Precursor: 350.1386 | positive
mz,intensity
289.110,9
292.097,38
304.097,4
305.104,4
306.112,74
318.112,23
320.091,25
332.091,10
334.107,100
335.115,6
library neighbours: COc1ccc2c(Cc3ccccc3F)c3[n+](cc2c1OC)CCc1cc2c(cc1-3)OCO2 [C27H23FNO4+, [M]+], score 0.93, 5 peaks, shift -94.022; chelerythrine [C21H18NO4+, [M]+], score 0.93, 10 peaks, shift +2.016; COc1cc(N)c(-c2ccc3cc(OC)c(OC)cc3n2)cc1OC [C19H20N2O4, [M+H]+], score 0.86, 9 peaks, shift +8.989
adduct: [M]+
formula: C21H20NO4+
class: Alkaloids and derivatives > Protoberberine alkaloids and derivatives
smiles: COc1ccc2c(C)c3[n+](cc2c1OC)CCc1cc2c(cc1-3)OCO2
name: 13-Methylberberine
reported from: Corydalis solida
instrument: Orbitrap ID-X
collision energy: NCE 60%
